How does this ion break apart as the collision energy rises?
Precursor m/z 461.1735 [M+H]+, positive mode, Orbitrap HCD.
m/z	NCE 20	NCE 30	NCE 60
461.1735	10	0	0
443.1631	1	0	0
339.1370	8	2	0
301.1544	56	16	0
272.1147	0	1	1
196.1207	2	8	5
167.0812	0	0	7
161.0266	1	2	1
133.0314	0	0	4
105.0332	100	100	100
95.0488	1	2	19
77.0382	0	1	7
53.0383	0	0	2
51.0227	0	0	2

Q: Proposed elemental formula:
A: C23H28N2O6S
Q: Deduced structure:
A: C(C(=O)Nc1cc(OCC)c(NC(=O)c2ccccc2)cc1OCC)C1CCS(=O)(=O)C1
